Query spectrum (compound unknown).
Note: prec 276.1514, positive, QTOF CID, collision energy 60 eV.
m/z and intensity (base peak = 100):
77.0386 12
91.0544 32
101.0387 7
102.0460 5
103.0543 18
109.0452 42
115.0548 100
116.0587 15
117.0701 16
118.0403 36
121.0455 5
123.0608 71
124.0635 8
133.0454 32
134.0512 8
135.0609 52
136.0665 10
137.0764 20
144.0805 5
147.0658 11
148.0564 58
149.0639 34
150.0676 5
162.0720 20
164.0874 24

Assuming [M+H]+, what neutral mass results? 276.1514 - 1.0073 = 275.1441 Da.
There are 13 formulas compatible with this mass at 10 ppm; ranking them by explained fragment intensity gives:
C15H18FN3O +2.7 ppm, 93%
C8H15F2N9 +8.3 ppm, 85%
C18H17N3 +6.8 ppm, 35%
Result: C15H18FN3O explains the most MS/MS signal at +2.7 ppm, RDBE 8.
Interpreting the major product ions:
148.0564 C9H7FN+, loss of C6H12N2O
135.0609 C9H8F+, loss of C6H11N3O
123.0608 C8H8F+, loss of C7H11N3O
115.0548 C9H7+, loss of C6H12FN3O
109.0452 C7H6F+, loss of C8H13N3O; fluorobenzyl
So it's CC(C)c1nc(CN2CCc3cc(F)ccc3C2)no1, which fits C15H18FN3O.
